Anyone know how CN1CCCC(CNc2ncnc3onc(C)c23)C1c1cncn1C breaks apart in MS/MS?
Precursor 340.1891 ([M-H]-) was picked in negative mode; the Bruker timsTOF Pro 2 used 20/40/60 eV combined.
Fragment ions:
data:
  122.038: 4
  147.030: 6  # C6H3N4O-
  147.093: 5  # C9H11N2-
  148.039: 18
  149.047: 24  # C6H5N4O-
  161.047: 27  # C7H5N4O-
  162.069: 4  # C8H8N3O-
  189.079: 12  # C9H9N4O-
  313.178: 22  # C16H21N6O-
  326.170: 4  # C16H20N7O-
  340.189: 100  # C17H22N7O-
